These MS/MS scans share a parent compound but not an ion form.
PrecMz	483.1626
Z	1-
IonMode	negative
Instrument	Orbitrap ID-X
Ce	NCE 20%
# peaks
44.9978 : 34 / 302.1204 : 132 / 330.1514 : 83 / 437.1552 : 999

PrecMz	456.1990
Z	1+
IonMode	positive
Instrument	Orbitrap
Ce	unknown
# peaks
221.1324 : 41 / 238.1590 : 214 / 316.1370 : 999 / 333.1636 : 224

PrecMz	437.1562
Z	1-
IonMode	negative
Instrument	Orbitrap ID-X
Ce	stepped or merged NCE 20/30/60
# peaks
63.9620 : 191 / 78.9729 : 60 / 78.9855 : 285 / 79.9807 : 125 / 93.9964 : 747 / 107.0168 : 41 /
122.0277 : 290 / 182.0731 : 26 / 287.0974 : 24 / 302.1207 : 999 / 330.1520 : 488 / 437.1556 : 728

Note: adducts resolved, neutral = 438.1644 from 483.1626 as [M+HCOO]-, 438.1652 from 456.1990 as [M+NH4]+, 438.1635 from 437.1562 as [M-H]-.
{"formula": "C21H30N2O4S2", "fragments": "from the [M+NH4]+ precursor, 333.1636 C18H25N2O2S+, 316.1370 C18H22NO2S+, 238.1590 C17H20N+, 221.1324 C17H17+", "smiles": "CC(CNS(=O)(=O)C(C)C)c1ccc(-c2ccc(CCNS(C)(=O)=O)cc2)cc1", "name": "Mibampator"}
